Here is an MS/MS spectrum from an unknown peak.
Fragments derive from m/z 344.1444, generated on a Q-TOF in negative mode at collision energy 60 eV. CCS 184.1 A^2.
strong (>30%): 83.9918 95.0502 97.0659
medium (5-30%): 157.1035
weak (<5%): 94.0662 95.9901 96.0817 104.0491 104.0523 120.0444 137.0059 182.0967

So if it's [M-H]-, the molecule itself is 344.1444 + 1.0073 = 345.1517 Da.
Accurate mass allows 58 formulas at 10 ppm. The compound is C18H23N3O2S (+1.7 ppm, 9 rings plus double bonds).
Which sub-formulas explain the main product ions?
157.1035 C12H13-, loss of C6H9N3O2S
97.0659 C6H9O-, loss of C12H13N3OS
83.9918 C3H2NS-, loss of C15H20N2O2
Each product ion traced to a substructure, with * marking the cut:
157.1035 *C(c1ccccc1)C1(*)CCCC1
97.0659 *C1(CO)CCCC1
83.9918 *c1nccs1
Output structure O=C(NCc1nccs1)NC(c1ccccc1)C1(CO)CCCC1, formula C18H23N3O2S.
